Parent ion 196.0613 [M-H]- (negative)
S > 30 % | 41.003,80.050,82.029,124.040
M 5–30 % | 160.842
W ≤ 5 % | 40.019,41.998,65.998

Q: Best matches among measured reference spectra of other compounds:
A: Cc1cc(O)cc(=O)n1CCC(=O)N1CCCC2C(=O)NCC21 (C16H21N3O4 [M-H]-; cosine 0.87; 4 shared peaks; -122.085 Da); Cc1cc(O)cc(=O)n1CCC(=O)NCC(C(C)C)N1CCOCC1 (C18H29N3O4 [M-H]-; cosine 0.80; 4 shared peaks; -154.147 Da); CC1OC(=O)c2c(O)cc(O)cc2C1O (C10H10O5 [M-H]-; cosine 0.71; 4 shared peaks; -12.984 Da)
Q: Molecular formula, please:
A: C9H11NO4
Q: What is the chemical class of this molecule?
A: Pyridines and derivatives
Q: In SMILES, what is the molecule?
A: Cc1cc(O)cc(=O)n1CCC(=O)O
Q: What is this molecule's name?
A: 3-(4-hydroxy-6-methyl-2-oxo-1,2-dihydropyridin-1-yl)propanoic acid
Q: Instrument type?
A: Orbitrap ID-X
Q: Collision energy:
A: NCE 60%
